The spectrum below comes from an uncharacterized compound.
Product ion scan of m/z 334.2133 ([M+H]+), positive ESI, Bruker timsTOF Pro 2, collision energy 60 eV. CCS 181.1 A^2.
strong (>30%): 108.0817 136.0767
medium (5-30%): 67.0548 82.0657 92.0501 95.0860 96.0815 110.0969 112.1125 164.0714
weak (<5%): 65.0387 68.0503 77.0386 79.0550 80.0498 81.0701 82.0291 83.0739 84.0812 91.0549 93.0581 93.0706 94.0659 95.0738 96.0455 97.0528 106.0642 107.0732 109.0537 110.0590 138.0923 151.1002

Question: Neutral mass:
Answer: 333.2052
Question: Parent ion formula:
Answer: C18H28N3O3+
Question: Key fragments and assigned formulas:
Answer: 136.0767 C8H10NO+; 112.1125 C7H14N+; 108.0817 C7H10N+
Question: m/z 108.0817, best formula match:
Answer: C7H10N+
Question: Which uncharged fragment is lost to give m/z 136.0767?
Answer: C10H18N2O2
Question: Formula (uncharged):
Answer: C18H27N3O3
Question: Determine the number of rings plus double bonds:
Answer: 7
Question: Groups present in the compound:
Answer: amide, piperidine
Question: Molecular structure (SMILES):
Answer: CC(=O)NC(C)C1CCN(C(=O)c2oc(CC3CC3)nc2C)CC1
